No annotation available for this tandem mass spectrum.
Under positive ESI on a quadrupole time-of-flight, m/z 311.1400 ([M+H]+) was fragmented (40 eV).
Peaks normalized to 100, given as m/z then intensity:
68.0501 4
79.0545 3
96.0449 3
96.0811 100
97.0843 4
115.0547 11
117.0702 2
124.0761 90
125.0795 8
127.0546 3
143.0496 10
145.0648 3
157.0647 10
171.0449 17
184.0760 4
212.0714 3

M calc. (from [M+H]+): 311.1400 - 1.0073 = 310.1327 Da
With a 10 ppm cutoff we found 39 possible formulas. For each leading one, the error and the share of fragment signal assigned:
C8H19FN8O2S -2.7 ppm, 98%
C18H18N2O3 +3.2 ppm, 96%
C8H16F2N8O3 +4.5 ppm, 96%
C12H19N6O2P +6.5 ppm, 96%
C11H15FN8O2 +8.1 ppm, 96%
Equal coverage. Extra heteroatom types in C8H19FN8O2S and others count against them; C18H18N2O3 stands (+3.2 ppm, RDBE 11).
Top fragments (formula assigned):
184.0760 C12H10NO+, loss of C6H9NO2
171.0449 C11H7O2+, loss of C7H12N2O
143.0496 C10H7O+, loss of C8H12N2O2
124.0761 C7H10NO+, loss of C11H9NO2
115.0547 C9H7+, loss of C9H12N2O3
96.0811 C6H10N+, loss of C12H9NO3
68.0501 C4H6N+, loss of C14H13NO3
Fragment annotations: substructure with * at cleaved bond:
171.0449 *C(=O)c1cccc(-c2ccoc2)c1
143.0496 *c1cccc(-c2ccoc2)c1
124.0761 *C1CC(=O)N(C2CC2)C1
68.0501 *CN(*)C1CC1
Record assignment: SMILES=C1C(NC(=O)c2cccc(-c3ccoc3)c2)CC(=O)N1C1CC1; formula=C18H18N2O3
